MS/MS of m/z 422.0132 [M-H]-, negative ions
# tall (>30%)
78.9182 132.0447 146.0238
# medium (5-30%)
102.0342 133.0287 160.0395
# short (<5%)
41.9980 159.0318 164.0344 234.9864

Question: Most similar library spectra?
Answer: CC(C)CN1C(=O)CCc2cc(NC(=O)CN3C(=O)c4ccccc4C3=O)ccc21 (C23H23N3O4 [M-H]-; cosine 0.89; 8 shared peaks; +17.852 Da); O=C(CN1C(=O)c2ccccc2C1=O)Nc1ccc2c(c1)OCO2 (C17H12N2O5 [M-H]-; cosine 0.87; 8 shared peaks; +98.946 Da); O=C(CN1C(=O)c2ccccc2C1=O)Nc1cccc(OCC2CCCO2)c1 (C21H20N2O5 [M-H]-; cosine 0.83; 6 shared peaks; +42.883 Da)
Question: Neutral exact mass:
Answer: 423.0219
Question: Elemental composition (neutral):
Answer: C20H14BrN3O3
Question: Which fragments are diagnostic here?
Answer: 78.9182 = bromide; 41.9980 = cyanate
Question: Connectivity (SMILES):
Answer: Cc1cc(NC(=O)CN2C(=O)c3ccccc3C2=O)c2cc(Br)ccc2n1
Question: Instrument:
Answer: Orbitrap ID-X
Question: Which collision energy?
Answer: NCE 60%
